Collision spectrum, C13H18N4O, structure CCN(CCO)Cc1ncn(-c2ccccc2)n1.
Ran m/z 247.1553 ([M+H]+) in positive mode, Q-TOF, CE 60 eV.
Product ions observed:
strong (>30%): 77.0389 103.0546
medium (5-30%): 91.0419 102.0469 102.0917
weak (<5%): 74.0606 146.0711
Collision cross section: 159.3
